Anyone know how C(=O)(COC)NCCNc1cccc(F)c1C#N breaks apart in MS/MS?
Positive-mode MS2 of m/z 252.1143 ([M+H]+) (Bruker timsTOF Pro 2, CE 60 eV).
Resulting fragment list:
(74.0148,18%)
(75.0233,41%) (C6H3+)
(83.0295,18%)
(89.0407,19%)
(95.0294,100%) (C6H4F+)
(96.0369,12%) (C6H5F+)
(109.0455,39%) (C7H6F+)
(116.0499,26%) (C8H6N+)
(116.0711,37%) (C5H10NO2+)
(122.0400,77%) (C7H5FN+)
(126.0308,11%)
(126.0360,21%)
(134.0409,16%) (C8H5FN+)
(135.0470,16%) (C8H6FN+)
(142.0529,35%) (C9H6N2+)
(146.0393,10%) (C9H5FN+)
(146.0422,10%) (C9H5FN+)
(147.0349,19%) (C8H4FN2+)
(147.0459,11%)
(163.0674,19%) (C9H8FN2+)
